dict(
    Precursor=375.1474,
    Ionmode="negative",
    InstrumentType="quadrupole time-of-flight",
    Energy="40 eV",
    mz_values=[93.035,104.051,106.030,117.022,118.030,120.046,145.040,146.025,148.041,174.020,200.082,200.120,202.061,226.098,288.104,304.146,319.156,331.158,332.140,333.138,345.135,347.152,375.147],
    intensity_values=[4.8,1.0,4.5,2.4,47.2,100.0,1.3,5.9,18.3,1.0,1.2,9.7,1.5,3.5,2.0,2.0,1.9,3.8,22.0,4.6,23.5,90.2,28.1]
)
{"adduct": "[M-H]-", "fragments": "347.152 C20H19N4O2-; 120.046 C7H6NO-; 118.030 C7H4NO-", "formula": "C21H20N4O3", "rdbe": "14", "groups": "amide, lactam, benzene ring, pyrazole", "smiles": "Cc1cc(C)cc(-n2nc(NC(=O)c3ccc4c(c3)NC(=O)CO4)cc2C)c1"}
